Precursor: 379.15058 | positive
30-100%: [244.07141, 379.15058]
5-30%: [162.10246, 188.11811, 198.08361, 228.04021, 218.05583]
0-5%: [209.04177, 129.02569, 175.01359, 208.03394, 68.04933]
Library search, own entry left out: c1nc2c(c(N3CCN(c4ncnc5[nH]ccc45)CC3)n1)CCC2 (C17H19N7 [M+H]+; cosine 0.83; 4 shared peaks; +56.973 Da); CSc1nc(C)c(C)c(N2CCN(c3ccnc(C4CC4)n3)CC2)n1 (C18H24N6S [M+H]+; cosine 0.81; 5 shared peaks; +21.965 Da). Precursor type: [M+H]+. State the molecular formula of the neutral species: C17H20F2N6S. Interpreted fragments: 244.07141 C10H12F2N3S+, 228.04021 C9H8F2N3S+, 218.05583 C8H10F2N3S+, 198.08361 C9H10F2N3+, 188.11811 C11H14N3+, 175.01359 C6H5F2N2S+, 162.10246 C9H12N3+, 129.02569 C5H3F2N2+. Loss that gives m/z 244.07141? C7H9N3. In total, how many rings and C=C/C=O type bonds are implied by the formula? 10. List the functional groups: thioether; piperazine; pyrimidine. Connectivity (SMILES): CSc1nc(C(F)F)cc(N2CCN(c3ccnc(C4CC4)n3)CC2)n1. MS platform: Orbitrap ID-X, MSn scans merged into one pseudo-MS2. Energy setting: merged NCE 20/40/45/60.
